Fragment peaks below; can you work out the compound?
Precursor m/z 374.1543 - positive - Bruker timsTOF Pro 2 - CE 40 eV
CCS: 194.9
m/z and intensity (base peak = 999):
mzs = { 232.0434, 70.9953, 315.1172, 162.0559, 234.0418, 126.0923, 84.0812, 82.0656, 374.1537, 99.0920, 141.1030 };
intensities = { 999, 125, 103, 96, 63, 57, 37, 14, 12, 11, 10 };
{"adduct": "[M+H]+", "neutral_mass": "373.1460", "precursor_ion": "C19H24N3O3S+", "fragments": "315.1172 C17H19N2O2S+; 232.0434 C12H10NO2S+; 126.0923 C7H12NO+; 84.0812 C5H10N+", "diagnostic_ions": "84.0812 = tetrahydropyridinium (piperidine type)", "formula": "C19H23N3O3S", "rdbe": "10", "groups": "ester, amide, methoxy, tertiary amine, benzene ring, piperidine, thiazole", "smiles": "COC(=O)c1ccc(-c2nc(CN3CCCC(NC(C)=O)C3)cs2)cc1"}
